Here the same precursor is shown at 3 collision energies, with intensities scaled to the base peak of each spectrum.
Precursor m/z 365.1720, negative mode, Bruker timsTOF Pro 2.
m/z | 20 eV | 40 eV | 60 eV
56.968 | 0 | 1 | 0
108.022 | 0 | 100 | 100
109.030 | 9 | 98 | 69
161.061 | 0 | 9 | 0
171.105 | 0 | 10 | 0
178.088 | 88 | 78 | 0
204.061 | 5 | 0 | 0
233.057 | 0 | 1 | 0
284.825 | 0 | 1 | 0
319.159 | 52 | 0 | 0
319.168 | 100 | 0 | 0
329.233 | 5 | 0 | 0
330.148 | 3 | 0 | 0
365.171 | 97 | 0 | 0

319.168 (C17H23N2O4-) dominates at low energy and 108.022 (C6H4O2-) at high energy.
{"adduct": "[M+HCOO]-", "fragments": "319.168 C17H23N2O4-, 178.088 C10H12NO2-, 109.030 C6H5O2-, 108.022 C6H4O2-", "formula": "C17H24N2O4", "smiles": "CCOC1CC(NC(=O)NCCC2COc3ccccc3O2)C1"}
